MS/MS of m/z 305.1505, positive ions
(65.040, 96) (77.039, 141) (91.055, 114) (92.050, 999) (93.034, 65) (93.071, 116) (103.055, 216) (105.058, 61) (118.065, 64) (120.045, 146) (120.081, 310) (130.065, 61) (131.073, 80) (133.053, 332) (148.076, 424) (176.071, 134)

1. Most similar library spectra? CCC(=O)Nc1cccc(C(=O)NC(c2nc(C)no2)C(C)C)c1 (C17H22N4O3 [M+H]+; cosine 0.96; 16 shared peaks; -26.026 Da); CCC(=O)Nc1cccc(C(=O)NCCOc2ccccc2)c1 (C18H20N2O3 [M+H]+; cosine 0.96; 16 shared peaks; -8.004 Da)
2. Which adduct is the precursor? [M+H]+
3. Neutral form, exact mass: 304.1423
4. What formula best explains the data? C16H20N2O4
5. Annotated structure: CCC(=O)Nc1cccc(C(=O)N2CC(C)C(C(=O)O)C2)c1
6. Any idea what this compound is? rac-(3R,4R)-4-methyl-1-(3-propanamidobenzoyl)pyrrolidine-3-carboxylic acid
7. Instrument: Bruker timsTOF Pro 2
8. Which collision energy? 60 eV
9. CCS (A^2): 175.2
